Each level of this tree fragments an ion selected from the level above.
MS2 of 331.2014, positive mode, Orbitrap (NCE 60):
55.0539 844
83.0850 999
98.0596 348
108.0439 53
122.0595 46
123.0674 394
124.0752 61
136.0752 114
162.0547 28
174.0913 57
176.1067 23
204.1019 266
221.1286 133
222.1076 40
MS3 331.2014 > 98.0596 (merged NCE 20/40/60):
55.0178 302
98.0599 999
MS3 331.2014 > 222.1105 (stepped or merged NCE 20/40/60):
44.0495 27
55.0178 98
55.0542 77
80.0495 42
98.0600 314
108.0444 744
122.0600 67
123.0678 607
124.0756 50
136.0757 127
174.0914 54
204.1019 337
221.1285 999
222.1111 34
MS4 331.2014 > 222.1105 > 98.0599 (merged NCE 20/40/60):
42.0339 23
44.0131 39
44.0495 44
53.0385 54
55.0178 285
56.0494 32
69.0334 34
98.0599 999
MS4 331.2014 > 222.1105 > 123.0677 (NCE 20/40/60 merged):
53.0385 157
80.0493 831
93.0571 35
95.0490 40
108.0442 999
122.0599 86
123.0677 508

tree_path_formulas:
C19H27N2O3+ -(C14H19NO2)-> C5H8NO+
adduct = [M+H]+
formula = C19H26N2O3
smiles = COc1ccc(N2CC(CNC(=O)C3CCCCC3)CC2=O)cc1
